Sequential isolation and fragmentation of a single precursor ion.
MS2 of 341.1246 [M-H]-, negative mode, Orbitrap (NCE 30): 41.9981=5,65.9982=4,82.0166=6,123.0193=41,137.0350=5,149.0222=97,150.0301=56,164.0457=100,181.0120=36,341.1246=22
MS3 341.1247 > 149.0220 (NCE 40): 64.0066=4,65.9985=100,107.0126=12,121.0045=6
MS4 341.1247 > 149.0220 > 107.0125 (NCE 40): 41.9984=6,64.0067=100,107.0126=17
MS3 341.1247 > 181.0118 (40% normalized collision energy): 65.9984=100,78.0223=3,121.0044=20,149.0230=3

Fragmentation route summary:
C17H17N4O4- -(C11H14NO2)-> C6H3N3O2- -(C2H2O)-> C4HN3O-
FORMULA: C17H18N4O4
SMILES: CCOc1ccc(CNC(=O)Cn2cnc3onc(C)c3c2=O)cc1
NAME: N-[(4-ETHOXYPHENYL)METHYL]-2-{3-METHYL-4-OXO-4H,5H-[1,2]OXAZOLO[5,4-D]PYRIMIDIN-5-YL}ACETAMIDE
